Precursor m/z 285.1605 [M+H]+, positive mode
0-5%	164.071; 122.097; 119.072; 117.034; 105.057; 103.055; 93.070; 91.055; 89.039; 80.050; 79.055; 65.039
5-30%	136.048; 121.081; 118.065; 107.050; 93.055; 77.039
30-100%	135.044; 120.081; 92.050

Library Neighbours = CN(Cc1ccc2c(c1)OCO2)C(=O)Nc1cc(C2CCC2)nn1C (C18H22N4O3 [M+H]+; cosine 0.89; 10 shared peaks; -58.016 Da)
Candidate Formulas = C17H20N2O2 (+2.6 ppm), C12H26FO4P (-7.2 ppm), C10H25FN4S2 (+9.7 ppm); 22 CHNOPSFCl formulas within 10 ppm
Formula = C17H20N2O2
Fragments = 135.044 C8H7O2+; 120.081 C8H10N+; 92.050 C6H6N+
Smiles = c1ccc(CN(C)C(CC)c2ccncc2)cc1C(=O)O
Instrument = Bruker timsTOF Pro 2
Collision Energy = 40 eV
Ccs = 171.1
